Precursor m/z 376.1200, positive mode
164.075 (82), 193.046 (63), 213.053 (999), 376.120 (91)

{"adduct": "[M+H]+", "neutral_mass": "375.1116", "formula": "C17H20F3NO3S", "fragments": "213.053 C11H8F3O+; 193.046 C11H7F2O+; 164.075 C6H14NO2S+", "groups": "amide, sulfone, benzene ring, trifluoromethyl", "smiles": "CCN(C(=O)C1CC1c1ccccc1C(F)(F)F)C1CCS(=O)(=O)C1", "instrument": "Bruker timsTOF Pro 2", "collision_energy": "20 eV", "ccs": "179.4"}
